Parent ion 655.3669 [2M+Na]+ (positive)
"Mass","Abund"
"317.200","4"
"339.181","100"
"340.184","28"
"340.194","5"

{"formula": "C17H24N4O2", "precursor_ion": "C34H48N8NaO4+", "instrument": "Bruker timsTOF Pro 2", "collision_energy": "40 eV", "ccs": "240.6"}
